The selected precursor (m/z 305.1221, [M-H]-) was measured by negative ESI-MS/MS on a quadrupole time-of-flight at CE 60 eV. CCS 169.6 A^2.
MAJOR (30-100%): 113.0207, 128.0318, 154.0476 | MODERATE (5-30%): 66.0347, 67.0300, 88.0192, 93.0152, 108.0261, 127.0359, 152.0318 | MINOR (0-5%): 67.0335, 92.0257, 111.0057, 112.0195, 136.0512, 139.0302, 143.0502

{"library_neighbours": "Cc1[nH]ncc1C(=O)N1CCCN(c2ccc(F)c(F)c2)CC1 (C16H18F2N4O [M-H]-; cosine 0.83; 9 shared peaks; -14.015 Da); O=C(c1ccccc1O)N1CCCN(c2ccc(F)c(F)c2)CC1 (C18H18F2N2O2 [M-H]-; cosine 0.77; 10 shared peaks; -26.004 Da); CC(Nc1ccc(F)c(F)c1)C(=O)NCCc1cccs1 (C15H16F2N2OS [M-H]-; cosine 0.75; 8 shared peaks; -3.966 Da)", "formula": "C15H16F2N4O", "fragments": "154.0476 C8H6F2N-; 152.0318 C8H4F2N-; 128.0318 C6H4F2N-; 127.0359 C7H5F2-; 113.0207 C6H3F2-; 88.0192 C6H2N-; 67.0300 C3H3N2-; 66.0347 C4H4N-", "smiles": "O=C(c1cc[nH]n1)N1CCCN(c2ccc(F)c(F)c2)CC1", "name": "1-(3,4-difluorophenyl)-4-(1H-pyrazole-3-carbonyl)-1,4-diazepane"}
